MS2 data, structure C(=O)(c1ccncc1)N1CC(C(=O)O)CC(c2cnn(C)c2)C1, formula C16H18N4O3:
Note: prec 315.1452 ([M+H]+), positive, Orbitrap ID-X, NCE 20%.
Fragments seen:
s [above 30% of base peak]: [315.1454]
m [5-30%]: [106.0281; 147.0911; 175.0861; 297.1348]
w [below 5%]: [121.0754; 193.0967; 269.1395]
